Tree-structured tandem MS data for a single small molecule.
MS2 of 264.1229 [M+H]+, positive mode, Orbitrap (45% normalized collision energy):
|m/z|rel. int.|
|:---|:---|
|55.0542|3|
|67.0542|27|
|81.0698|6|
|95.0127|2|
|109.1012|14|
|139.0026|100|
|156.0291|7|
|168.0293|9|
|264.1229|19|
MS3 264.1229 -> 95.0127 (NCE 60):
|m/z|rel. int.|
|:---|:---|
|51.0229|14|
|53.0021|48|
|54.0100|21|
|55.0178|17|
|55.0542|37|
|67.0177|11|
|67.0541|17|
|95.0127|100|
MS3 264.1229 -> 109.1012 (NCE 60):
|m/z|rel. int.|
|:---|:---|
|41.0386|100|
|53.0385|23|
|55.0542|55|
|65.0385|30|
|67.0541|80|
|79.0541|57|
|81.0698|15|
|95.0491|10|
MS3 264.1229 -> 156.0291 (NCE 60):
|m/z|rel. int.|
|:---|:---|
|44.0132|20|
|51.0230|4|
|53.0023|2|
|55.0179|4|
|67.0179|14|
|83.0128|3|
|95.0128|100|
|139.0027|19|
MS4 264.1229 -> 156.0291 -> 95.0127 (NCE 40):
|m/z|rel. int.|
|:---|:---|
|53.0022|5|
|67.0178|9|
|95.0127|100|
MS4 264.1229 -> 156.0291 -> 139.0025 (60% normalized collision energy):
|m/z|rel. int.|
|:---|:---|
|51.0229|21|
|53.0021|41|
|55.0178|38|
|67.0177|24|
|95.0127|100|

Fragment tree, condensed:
C14H18NO4+ -(C9H15NO2)-> C5H3O2+
C14H18NO4+ -(C6H5NO4)-> C8H13+
C14H18NO4+ -(C8H12)-> C6H6NO4+ -(CH3NO2)-> C5H3O2+
C14H18NO4+ -(C8H12)-> C6H6NO4+ -(H3N)-> C6H3O4+
1. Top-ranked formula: C14H17NO4
2. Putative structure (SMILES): O=C(O)c1ccc(C(=O)N2CC3CCCCC3C2)o1
